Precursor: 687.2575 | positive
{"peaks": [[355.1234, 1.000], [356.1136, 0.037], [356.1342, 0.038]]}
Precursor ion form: [2M+Na]+
What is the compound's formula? C18H18F2N2O2
Instrument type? Bruker timsTOF Pro 2
Which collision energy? 20 eV
CCS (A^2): 253.6
